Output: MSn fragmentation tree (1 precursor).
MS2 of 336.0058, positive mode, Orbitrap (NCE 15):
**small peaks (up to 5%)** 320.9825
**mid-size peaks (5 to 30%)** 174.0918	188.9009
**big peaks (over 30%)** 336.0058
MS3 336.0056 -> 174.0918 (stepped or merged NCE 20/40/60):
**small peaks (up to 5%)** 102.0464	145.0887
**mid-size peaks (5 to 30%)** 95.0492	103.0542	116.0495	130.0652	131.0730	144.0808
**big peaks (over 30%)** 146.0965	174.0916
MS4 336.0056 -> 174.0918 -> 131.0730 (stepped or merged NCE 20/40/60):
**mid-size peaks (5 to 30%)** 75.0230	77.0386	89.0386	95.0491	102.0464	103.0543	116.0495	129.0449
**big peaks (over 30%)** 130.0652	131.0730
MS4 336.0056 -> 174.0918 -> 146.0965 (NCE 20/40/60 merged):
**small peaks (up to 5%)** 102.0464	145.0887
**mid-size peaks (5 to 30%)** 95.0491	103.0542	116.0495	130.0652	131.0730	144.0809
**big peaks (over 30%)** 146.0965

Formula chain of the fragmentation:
C15H15BrNOS+ -(C4H3BrS)-> C11H12NO+ -(C2H3O)-> C9H9N+
C15H15BrNOS+ -(C4H3BrS)-> C11H12NO+ -(CO)-> C10H12N+
Question: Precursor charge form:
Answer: [M+H]+
Question: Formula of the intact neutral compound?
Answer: C15H14BrNOS
Question: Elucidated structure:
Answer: CN(C)c1ccc(C=CC(=O)c2ccc(Br)s2)cc1
